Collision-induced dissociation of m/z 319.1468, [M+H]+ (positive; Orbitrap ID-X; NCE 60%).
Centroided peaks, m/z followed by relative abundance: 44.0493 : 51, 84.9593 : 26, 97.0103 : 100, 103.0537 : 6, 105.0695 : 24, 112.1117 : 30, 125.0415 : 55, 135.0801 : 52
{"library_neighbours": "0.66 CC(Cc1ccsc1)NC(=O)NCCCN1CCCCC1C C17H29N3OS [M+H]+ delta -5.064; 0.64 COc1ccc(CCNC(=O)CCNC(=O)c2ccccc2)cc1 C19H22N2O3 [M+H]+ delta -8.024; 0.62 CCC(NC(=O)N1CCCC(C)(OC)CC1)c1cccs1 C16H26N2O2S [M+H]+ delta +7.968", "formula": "C17H22N2O2S", "precursor_ion": "C17H23N2O2S+", "fragments": "135.0801 C9H11O+, 125.0415 C7H9S+, 97.0103 C5H5S+", "smiles": "COc1ccc(CCNC(=O)NC(C)Cc2cccs2)cc1"}
